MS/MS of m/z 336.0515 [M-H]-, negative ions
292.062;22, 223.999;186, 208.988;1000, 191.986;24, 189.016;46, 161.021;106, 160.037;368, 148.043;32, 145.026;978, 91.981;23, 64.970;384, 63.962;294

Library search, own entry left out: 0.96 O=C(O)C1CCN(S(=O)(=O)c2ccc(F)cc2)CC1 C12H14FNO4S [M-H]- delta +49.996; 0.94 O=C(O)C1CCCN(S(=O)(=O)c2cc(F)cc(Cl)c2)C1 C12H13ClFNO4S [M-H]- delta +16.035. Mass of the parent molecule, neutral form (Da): 337.0596. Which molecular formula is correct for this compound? C13H14F3NO4S. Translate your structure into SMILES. O=C(O)CC1CCCN1S(=O)(=O)c1cccc(C(F)(F)F)c1. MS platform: Orbitrap ID-X. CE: NCE 60.
